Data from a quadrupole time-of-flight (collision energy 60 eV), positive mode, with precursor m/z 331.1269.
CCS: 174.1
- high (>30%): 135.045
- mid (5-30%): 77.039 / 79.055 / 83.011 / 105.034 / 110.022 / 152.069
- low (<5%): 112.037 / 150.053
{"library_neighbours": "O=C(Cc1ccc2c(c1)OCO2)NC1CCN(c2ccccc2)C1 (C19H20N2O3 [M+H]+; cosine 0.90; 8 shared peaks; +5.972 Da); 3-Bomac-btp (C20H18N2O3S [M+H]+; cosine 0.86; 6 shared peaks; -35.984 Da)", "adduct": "[M+H]+", "neutral_mass": "330.1191", "formula": "C15H17F3N2O3", "fragments": "152.069 C6H9F3N+; 110.022 C3H3F3N+; 105.034 C7H5O+; 83.011 C2H2F3+", "groups": "amide; tertiary amine; benzene ring; pyrrolidine; trifluoromethyl", "smiles": "O=C(Cc1ccc2c(c1)OCO2)NC1CCN(CC(F)(F)F)C1", "name": "2-(1,3-dioxaindan-5-yl)-N-[1-(2,2,2-trifluoroethyl)pyrrolidin-3-yl]acetamide"}
